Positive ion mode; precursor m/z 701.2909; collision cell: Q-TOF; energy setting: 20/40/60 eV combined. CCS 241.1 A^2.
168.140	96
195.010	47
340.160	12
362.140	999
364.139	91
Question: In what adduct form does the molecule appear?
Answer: [2M+Na]+
Question: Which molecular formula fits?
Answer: C17H25NO4S
Question: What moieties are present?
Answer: amide, sulfone, benzene ring
Question: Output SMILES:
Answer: CN(C(=O)CCCOc1ccc(S(C)(=O)=O)cc1)C1CCCC1
Question: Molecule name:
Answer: N-cyclopentyl-4-(4-methanesulfonylphenoxy)-N-methylbutanamide
